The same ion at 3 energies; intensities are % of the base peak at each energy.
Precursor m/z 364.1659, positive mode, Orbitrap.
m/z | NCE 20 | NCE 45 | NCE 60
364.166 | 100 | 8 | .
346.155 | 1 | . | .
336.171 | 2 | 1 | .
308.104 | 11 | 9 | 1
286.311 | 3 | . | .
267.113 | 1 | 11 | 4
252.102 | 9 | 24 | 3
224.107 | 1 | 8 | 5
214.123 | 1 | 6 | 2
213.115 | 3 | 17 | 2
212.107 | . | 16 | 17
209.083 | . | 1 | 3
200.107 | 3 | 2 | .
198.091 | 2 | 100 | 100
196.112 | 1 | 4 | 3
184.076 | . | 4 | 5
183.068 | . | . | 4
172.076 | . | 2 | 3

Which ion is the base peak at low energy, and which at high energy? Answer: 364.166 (C21H22N3O3+) and 198.091 (C13H12NO+), respectively.
1. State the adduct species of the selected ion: [M+H]+
2. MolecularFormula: C21H21N3O3
3. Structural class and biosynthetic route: Alkaloids; Anthranilic acid alkaloids
4. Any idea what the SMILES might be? CC1(C)C=CN2C(=O)C3=CCCN3C(=O)C2CC12Nc1ccccc1C2=O
5. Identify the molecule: Austamide
6. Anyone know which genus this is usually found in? Aspergillus
